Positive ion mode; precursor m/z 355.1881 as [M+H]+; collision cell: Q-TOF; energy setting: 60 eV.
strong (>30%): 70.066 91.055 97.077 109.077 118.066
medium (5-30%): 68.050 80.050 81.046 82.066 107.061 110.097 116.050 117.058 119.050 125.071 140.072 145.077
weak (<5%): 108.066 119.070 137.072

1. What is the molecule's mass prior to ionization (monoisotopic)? 354.1804
2. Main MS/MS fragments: 145.077 C9H9N2+, 119.050 C8H7O+, 118.066 C8H8N+, 109.077 C6H9N2+, 97.077 C5H9N2+, 91.055 C7H7+, 81.046 C4H5N2+, 70.066 C4H8N+
3. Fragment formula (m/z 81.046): C4H5N2+
4. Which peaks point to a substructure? 70.066 = pyrrolinium (proline/pyrrolidine immonium)
5. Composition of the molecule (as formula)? C18H22N6O2
6. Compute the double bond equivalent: 11
7. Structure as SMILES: C1(C(=O)NC2CC2)CCCN1C(=O)Cn1nnc(-c2ccc(C)cc2)n1
